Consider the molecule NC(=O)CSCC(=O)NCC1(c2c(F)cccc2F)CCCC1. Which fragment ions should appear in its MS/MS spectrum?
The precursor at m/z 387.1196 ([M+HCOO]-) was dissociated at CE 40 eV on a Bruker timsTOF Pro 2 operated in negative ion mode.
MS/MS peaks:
190.1040:999[C12H13FN-] 129.9966:766[C4H4NO2S-] 102.0035:25 96.0090:907
Ion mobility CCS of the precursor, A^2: 181.5
